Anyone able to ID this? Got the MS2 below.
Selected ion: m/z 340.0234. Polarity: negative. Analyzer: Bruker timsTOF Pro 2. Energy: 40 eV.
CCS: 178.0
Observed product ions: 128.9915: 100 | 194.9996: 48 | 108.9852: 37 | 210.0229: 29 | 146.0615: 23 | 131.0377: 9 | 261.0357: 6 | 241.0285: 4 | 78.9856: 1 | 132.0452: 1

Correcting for [M-H]-, the parent compound comes out at 340.0234 + 1.0073 = 341.0307 Da.
Accurate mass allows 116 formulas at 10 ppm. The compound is C15H13ClFNO3S (+5.3 ppm, 9 rings plus double bonds).
My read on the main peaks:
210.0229 C9H8NO3S-, loss of C6H4ClF
131.0377 C8H5NO-, loss of C7H7ClFO2S
128.9915 C6H3ClF-, loss of C9H9NO3S
108.9852 C6H2Cl-, loss of C9H10FNO3S
Identified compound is 4-chloro-2-fluoro-N-[3-(methanesulfonylmethyl)phenyl]benzamide; C15H13ClFNO3S; CS(=O)(=O)Cc1cccc(NC(=O)c2ccc(Cl)cc2F)c1
